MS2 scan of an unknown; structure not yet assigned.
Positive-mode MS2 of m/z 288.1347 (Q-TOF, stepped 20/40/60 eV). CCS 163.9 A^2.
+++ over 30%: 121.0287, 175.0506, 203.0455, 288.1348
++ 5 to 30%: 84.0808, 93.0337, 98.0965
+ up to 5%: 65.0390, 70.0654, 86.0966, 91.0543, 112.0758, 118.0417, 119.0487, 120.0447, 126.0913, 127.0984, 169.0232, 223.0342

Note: [M+H]+ assumed; M = 288.1347 - 1.0073 = 287.1274 Da.
28 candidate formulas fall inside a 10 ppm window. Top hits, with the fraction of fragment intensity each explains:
C7H19ClFN7O2 +0.5 ppm, 70%
C8H17N9OS -0.9 ppm, 76%
C15H17N3O3 +1.5 ppm, 97%
C10H18ClN7O +4.5 ppm, 73%
C8H14FN9O2 +6.9 ppm, 73%
Preferred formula C15H17N3O3 -- +1.5 ppm, RDBE 9, strongest fragment support.
Candidate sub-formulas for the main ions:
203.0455 C10H7N2O3+, loss of piperidine (C5H11N)
175.0506 C9H7N2O2+, loss of C6H11NO
112.0758 C6H10NO+, loss of C9H8N2O2
98.0965 C6H12N+, loss of C9H6N2O3
93.0337 C6H5O+, loss of C9H13N3O2
84.0808 C5H10N+, loss of C10H8N2O3; tetrahydropyridinium (piperidine type)
70.0654 C4H8N+, loss of C11H10N2O3
The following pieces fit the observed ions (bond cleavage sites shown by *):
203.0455 *C(=O)COc1ccccc1-c1nnco1
175.0506 *COc1ccccc1-c1nnco1
112.0758 *C(=O)N1CCCCC1
93.0337 *Oc1ccccc1*
Confirmed: C1CCN(C(=O)COc2ccccc2-c2nnco2)CC1 (C15H17N3O3).
